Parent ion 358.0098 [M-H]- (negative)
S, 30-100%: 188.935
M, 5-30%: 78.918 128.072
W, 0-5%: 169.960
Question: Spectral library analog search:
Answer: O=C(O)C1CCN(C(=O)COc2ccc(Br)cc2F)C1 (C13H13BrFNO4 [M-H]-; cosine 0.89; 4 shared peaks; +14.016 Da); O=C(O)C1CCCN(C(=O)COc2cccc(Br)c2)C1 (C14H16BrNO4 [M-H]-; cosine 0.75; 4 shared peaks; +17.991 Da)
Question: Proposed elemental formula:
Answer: C14H15BrFNO4
Question: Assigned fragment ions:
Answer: 188.935 C6H3BrFO-, 128.072 C6H10NO2-, 78.918 Br-
Question: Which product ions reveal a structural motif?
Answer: 78.918 = bromide
Question: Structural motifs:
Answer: carboxylic acid, amide, benzene ring, piperidine, aryl fluoride, aryl bromide
Question: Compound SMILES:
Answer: O=C(O)C1CCCN(C(=O)COc2ccc(Br)cc2F)C1
Question: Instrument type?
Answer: Bruker timsTOF Pro 2
Question: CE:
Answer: 40 eV
Question: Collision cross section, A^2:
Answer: 171.8
